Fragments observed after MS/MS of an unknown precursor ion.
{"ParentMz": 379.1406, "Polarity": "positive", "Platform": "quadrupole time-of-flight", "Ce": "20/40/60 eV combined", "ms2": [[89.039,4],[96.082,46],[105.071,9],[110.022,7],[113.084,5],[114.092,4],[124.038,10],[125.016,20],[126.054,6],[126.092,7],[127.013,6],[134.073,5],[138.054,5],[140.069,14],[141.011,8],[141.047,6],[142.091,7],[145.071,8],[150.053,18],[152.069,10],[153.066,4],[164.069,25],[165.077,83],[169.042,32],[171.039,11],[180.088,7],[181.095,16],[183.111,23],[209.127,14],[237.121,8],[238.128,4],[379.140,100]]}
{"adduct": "[M+H]+", "formula": "C17H22ClF3N2O2", "groups": "amide, tertiary amine, benzene ring, trifluoromethyl, aryl chloride", "smiles": "Cc1cc(Cl)ccc1OC(C)C(=O)N1CCCN(CC(F)(F)F)CC1", "name": "2-(4-chloro-2-methylphenoxy)-1-[4-(2,2,2-trifluoroethyl)-1,4-diazepan-1-yl]propan-1-one"}
